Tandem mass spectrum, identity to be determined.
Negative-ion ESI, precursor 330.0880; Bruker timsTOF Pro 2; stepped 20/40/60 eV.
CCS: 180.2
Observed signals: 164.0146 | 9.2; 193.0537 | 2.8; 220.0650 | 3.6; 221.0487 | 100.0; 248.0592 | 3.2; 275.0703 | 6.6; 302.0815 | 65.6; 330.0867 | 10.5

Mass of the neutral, [M-H]- basis: 330.0880 + 1.0073 = 331.0953 Da
71 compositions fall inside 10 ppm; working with C14H14ClN7O (+1.3 ppm; RDBE 11).
What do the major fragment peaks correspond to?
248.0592 C12H11ClN3O-, loss of C2H2N4
220.0650 C11H11ClN3-, loss of C3H2N4O
Substructures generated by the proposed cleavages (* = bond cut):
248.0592 *C(=O)Nc1cnn(-c2cccc(Cl)c2)c1CC
220.0650 *Nc1cnn(-c2cccc(Cl)c2)c1CC
This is N-[1-(3-chlorophenyl)-5-ethyl-1H-pyrazol-4-yl]-2-(1H-1,2,3,4-tetrazol-1-yl)acetamide (C14H14ClN7O): CCc1c(NC(=O)Cn2cnnn2)cnn1-c1cccc(Cl)c1
